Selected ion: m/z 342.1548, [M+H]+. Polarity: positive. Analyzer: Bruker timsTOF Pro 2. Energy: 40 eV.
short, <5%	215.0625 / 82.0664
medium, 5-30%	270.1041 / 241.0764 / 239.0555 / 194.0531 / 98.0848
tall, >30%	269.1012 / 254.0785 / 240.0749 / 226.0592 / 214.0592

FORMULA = C15H18F3N5O
FRAGMENTS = 269.1012 C12H12F3N4+, 240.0749 C11H9F3N3+, 226.0592 C10H7F3N3+
SMILES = CCNC(=O)CN1CCN(c2nc(C(F)(F)F)ccc2C#N)CC1
